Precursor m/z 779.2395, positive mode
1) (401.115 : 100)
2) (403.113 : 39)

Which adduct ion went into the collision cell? [2M+Na]+
Which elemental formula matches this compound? C21H19ClN4O
Instrument: Bruker timsTOF Pro 2
Energy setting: 40 eV
Collision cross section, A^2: 264.4
